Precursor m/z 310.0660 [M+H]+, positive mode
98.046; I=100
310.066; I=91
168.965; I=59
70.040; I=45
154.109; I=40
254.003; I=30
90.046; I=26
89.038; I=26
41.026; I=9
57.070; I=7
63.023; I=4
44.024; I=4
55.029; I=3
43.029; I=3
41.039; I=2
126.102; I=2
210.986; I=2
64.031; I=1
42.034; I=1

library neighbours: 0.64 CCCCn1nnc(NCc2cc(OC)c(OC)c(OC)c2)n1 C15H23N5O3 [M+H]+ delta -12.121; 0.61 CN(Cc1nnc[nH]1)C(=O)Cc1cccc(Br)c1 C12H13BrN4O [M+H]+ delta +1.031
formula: C12H16BrN5
smiles: CCCCn1nnc(NCc2ccc(Br)cc2)n1
instrument: Orbitrap ID-X, MSn scans merged into one pseudo-MS2
collision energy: stepped or merged NCE 20/30/40/60
